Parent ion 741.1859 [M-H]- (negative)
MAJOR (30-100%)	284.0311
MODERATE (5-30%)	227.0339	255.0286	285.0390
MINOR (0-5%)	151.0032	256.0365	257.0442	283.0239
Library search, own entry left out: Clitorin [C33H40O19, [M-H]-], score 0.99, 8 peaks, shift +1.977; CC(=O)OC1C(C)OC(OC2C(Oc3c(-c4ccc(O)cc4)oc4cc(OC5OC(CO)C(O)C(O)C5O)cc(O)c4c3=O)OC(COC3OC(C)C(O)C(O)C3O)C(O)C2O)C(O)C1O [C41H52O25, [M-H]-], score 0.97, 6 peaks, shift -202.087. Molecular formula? C32H38O20. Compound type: Phenylpropanoids and polyketides > Flavonoids > Flavonoid glycosides. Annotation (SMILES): OC1COC(OC2C(OC3C(O)C(CO)OC(Oc4c(-c5ccc(O)cc5)oc5cc(O)cc(O)c5c4=O)C3O)OC(CO)C(O)C2O)C(O)C1O. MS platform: Orbitrap ID-X. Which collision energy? NCE 45.
